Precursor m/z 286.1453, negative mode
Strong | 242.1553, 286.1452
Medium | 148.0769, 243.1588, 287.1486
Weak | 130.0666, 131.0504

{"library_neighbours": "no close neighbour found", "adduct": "[M-H]-", "neutral_mass": "287.1521", "formula": "C17H21NO3", "smiles": "O=C(CCc1ccc(C(=O)O)cc1)NCC1CC=CCC1", "instrument": "Bruker timsTOF Pro 2", "collision_energy": "20/40/60 eV combined", "ccs": "173.2"}
